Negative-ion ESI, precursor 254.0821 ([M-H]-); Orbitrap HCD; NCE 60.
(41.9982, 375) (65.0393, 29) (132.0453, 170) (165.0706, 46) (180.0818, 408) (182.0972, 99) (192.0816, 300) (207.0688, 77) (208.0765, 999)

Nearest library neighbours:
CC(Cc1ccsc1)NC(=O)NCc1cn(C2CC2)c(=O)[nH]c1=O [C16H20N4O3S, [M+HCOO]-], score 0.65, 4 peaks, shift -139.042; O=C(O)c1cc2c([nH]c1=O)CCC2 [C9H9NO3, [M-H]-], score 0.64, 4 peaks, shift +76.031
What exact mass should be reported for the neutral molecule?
255.0895
Formula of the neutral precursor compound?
C15H13NO3
Annotate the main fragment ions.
208.0765 C14H10NO-; 192.0816 C14H10N-; 182.0972 C13H12N-; 180.0818 C13H10N-; 132.0453 C8H6NO-
Proposed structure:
Nc1c(CC(=O)O)cccc1C(=O)c1ccccc1
What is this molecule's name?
Amfenac
